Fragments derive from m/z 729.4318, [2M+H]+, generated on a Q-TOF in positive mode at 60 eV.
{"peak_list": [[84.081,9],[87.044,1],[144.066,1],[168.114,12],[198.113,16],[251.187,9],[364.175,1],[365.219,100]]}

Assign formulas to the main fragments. 365.219 C18H29N4O4+, 251.187 C13H23N4O+, 198.113 C10H16NO3+, 168.114 C8H14N3O+, 84.081 C5H10N+
Diagnostic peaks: 84.081 = tetrahydropyridinium (piperidine type)
Formula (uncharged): C18H28N4O4
2D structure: O=c1cc(N(C)C(C)C)cnn1C1CCCN(C(=O)C2COCCO2)C1
